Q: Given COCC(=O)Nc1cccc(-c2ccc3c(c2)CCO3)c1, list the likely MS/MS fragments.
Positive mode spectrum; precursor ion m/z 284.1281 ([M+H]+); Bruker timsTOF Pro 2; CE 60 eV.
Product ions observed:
mz|Abund [%]|label
152.0623|70|C12H8+
153.0689|41|C12H9+
165.0701|88|C13H9+
168.0823|30|C12H10N+
178.0775|82|C14H10+
180.0815|100|C13H10N+
CCS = 174.4
